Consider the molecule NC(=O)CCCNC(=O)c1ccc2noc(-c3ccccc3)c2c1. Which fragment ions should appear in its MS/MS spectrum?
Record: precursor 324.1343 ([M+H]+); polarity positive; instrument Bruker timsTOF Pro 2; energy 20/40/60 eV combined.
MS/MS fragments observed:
#m/e	Relative intensity	ion
85.076	12	C4H9N2+
105.034	3	C7H5O+
139.055	42
165.057	2	C12H7N+
166.066	47	C12H8N+
194.061	13	C13H8NO+
221.048	4	C14H7NO2+
222.055	100	C14H8NO2+
324.134	2	C18H18N3O3+
